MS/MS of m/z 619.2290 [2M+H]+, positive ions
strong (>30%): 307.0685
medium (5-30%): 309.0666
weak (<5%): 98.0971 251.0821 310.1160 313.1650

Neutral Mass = 309.1113
Formula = C17H15N3O3
Precursor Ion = C34H31N6O6+
Smiles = c1cccc2c(C(=O)NCC(=O)NC)cc(-c3ccco3)nc12
Name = 2-{[2-(furan-2-yl)quinolin-4-yl]formamido}-N-methylacetamide
Instrument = Bruker timsTOF Pro 2
Collision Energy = stepped 20/40/60 eV
Ccs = 235.2
